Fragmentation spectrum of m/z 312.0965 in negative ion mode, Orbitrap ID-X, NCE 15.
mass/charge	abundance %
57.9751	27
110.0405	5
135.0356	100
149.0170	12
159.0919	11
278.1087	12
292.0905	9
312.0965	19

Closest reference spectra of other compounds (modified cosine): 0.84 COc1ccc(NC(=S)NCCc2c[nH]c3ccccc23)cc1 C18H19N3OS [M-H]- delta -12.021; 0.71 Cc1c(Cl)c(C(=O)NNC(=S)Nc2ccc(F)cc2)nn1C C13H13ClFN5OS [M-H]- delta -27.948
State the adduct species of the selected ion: [M-H]-
Formula: C17H16FN3S
Top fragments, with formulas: 292.0905 C17H14N3S-; 159.0919 C10H11N2-; 149.0170 C7H5N2S-; 110.0405 C6H5FN-; 57.9751 CNS-
Structure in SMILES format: Fc1ccccc1NC(=S)NCCc1c[nH]c2ccccc12
